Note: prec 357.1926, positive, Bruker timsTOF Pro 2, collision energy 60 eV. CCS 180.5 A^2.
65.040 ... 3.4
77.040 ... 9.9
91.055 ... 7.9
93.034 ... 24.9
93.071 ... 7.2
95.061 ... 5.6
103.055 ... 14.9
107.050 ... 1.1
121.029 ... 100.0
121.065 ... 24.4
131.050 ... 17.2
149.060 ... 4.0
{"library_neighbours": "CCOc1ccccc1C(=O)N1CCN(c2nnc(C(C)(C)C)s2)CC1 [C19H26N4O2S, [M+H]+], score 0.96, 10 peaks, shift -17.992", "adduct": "[M+H]+", "neutral_mass": "356.1848", "candidate_formulas": "C19H24N4O3 (+1.4 ppm), C17H34Cl2O3 (-8.9 ppm), C11H25FN6O6 (+9.4 ppm); 52 CHNOPSFCl formulas within 10 ppm", "formula": "C19H24N4O3", "precursor_ion": "C19H25N4O3+", "fragments": "131.050 C9H7O+, 121.065 C8H9O+, 121.029 C7H5O2+, 103.055 C8H7+, 93.071 C7H9+, 93.034 C6H5O+, 91.055 C7H7+, 77.040 C6H5+", "groups": "amide, benzene ring, pyrrolidine, pyrazole", "smiles": "CCOc1ccccc1C(=O)N1CCCC1C(=O)NCc1ccnn1C"}
